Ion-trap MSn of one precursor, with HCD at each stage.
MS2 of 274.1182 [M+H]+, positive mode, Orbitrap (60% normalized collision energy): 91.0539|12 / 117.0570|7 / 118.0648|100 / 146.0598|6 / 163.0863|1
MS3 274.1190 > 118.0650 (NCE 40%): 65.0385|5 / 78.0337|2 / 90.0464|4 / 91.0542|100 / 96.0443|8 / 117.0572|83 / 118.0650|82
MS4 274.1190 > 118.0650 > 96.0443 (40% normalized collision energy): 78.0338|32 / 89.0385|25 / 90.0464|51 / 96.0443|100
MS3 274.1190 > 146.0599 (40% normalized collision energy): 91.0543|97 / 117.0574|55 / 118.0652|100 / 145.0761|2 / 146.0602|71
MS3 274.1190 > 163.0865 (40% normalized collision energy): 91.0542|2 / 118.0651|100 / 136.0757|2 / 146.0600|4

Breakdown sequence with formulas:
C14H16N3O3+ -(C6H8N2O3)-> C8H8N+
C14H16N3O3+ -(C5H8N2O2)-> C9H8NO+
C14H16N3O3+ -(C5H5NO2)-> C9H11N2O+
Formula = C14H15N3O3
Smiles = O=C1CCC(NC(=O)C2CCc3cccnc32)C(=O)N1
